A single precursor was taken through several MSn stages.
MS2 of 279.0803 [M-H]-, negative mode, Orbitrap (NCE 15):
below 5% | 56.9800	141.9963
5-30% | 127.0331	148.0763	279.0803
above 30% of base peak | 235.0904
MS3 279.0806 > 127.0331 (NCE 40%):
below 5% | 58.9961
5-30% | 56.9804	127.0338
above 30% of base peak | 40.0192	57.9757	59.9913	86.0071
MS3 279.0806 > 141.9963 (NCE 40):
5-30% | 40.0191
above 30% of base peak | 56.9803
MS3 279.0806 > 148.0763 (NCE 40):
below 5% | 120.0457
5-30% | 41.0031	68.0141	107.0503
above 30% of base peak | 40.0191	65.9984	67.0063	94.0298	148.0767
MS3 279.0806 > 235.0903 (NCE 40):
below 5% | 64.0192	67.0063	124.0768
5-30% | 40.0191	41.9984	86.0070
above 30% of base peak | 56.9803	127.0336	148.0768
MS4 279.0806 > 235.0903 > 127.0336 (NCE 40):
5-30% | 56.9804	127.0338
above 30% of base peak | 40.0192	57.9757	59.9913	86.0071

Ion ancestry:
C13H15N2O3S- -(C8H8O3)-> C5H7N2S-
C13H15N2O3S- -(C8H11NO)-> C5H4NO2S-
C13H15N2O3S- -(CO2)-> C12H15N2OS- -(C7H8O)-> C5H7N2S-
Formula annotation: C13H16N2O3S. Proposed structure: O=C(O)c1csc(CCNC(=O)C2CC=CCC2)n1.
